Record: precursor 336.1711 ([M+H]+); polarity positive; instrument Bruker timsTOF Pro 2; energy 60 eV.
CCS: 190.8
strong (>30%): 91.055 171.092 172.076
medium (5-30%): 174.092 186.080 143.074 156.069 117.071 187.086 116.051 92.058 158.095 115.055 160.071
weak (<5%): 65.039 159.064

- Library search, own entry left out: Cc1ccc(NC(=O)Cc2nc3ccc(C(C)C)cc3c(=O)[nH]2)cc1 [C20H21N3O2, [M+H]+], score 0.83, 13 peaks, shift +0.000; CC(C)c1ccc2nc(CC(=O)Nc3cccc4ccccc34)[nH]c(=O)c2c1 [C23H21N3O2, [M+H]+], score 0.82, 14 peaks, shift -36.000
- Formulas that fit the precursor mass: C20H21N3O2 (+1.3 ppm), C15H24F3N3S (-1.4 ppm), C10H19F2N9O2 (+2.5 ppm), C15H22ClN7 (+3.9 ppm), C9H23F2N5O6 (+6.5 ppm); 37 CHNOPSFCl formulas within 10 ppm
- Predicted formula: C20H21N3O2
- Write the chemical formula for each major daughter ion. 187.086 C11H11N2O+; 186.080 C11H10N2O+; 172.076 C11H10NO+; 171.092 C11H11N2+; 156.069 C10H8N2+; 116.051 C8H6N+; 91.055 C7H7+
- Loss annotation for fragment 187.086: C9H11NO
- Which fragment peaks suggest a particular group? 91.055 = benzyl/tropylium
- Contained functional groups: amide; benzene ring; pyrimidine
- Report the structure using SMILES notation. CC(C)c1ccc2nc(CC(=O)NCc3ccccc3)[nH]c(=O)c2c1
